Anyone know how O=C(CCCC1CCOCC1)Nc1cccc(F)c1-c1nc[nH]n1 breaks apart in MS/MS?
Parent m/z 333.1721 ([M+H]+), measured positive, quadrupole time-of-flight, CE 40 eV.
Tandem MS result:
MAJOR | 179.0731
MODERATE | 159.0671
MINOR | 137.0515 132.0561 111.0809 93.0705 91.0551
CCS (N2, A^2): 173.7
